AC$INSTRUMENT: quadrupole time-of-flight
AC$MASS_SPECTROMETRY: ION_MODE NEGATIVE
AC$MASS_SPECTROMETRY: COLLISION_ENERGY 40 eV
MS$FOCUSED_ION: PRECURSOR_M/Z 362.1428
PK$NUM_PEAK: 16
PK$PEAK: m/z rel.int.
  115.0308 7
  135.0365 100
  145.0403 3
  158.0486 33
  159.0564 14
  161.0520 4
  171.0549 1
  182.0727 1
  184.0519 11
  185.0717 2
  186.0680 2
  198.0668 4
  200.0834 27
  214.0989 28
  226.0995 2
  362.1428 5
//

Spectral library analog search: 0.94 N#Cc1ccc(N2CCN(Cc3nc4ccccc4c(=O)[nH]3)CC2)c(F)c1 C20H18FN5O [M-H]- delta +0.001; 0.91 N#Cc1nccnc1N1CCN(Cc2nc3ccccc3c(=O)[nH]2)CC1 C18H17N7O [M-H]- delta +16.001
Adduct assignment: [M-H]-
Formula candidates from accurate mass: C9H23F2N7O4S (+0.1 ppm), C20H18FN5O (+1.5 ppm), C11H24ClF2N5O4 (+4.4 ppm), C19H22FNO5 (+5.2 ppm), C15H24F2N3O3P (-6.2 ppm); 70 CHNOPSFCl formulas within 10 ppm
Molecular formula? C20H18FN5O
Annotate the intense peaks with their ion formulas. 214.0989 C12H12N3O-, 200.0834 C11H10N3O-, 198.0668 C11H8N3O-, 184.0519 C10H6N3O-, 161.0520 C9H6FN2-, 159.0564 C9H7N2O-, 135.0365 C7H4FN2-
What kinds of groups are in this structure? tertiary amine, aniline nitrogen, nitrile, benzene ring, piperazine, pyrimidine, aryl fluoride
Annotated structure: N#Cc1c(F)cccc1N1CCN(Cc2nc3ccccc3c(=O)[nH]2)CC1
Assigned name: 2-fluoro-6-{4-[(4-oxo-3,4-dihydroquinazolin-2-yl)methyl]piperazin-1-yl}benzonitrile
